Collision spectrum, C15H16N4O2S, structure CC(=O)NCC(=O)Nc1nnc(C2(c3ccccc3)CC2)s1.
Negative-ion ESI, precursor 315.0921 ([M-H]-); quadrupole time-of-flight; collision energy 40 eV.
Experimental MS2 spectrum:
{72.9864 = 9; 80.0255 = 6; 98.0238 = 21 C4H4NO2-; 98.0354 = 100; 130.0079 = 4 C3H4N3OS-; 140.0466 = 32; 216.0604 = 13 C11H10N3S-; 273.0806 = 4 C13H13N4OS-}
CCS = 183.0
